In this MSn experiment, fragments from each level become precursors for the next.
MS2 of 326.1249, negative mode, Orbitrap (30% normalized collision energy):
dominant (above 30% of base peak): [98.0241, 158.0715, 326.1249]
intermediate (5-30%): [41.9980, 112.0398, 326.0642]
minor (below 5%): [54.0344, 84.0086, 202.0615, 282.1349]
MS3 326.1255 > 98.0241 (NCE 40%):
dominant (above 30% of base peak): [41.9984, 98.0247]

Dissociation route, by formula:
C16H16N5O3- -(C12H12N4O)-> C4H4NO2-
Which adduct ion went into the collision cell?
[M-H]-
From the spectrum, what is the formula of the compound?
C16H17N5O3
Any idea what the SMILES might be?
C(NC(=O)CN1C(=O)CCC1=O)c1cc(-c2cccnc2)nn1C
